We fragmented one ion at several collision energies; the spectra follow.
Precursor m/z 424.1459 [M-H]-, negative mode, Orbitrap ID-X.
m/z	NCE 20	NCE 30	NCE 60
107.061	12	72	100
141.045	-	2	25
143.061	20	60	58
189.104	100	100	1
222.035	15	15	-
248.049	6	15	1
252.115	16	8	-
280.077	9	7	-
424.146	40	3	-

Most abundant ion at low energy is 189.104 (C11H13N2O-); at high energy it is 107.061 (C6H7N2-).
FRAGMENTS: 248.049 C11H10N3O2S-; 189.104 C11H13N2O-; 107.061 C6H7N2-
FORMULA: C21H23N5O3S
SMILES: Cc1ccc(NC(=O)C2CCCN(S(=O)(=O)c3cnn(-c4ccccc4)c3)C2)nc1
